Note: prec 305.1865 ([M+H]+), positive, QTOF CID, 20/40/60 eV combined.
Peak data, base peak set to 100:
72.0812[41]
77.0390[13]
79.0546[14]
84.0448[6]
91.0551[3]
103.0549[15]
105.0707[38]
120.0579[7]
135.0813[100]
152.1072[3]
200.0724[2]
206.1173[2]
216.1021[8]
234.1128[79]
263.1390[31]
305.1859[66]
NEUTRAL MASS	304.1787
PRECURSOR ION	C17H25N2O3+
FRAGMENTS	263.1390 C14H19N2O3+, 234.1128 C13H16NO3+, 135.0813 C9H11O+, 105.0707 C8H9+, 72.0812 C4H10N+
NEUTRAL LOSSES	C3H6 (propene) to 263.1390
DIAGNOSTIC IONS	91.0551 = benzyl/tropylium; 77.0390 = phenyl
FORMULA	C17H24N2O3
RDBE	7
GROUPS	amide, lactam, methoxy, benzene ring
SMILES	COc1ccccc1CCNC(=O)C1CC(=O)N(C(C)C)C1
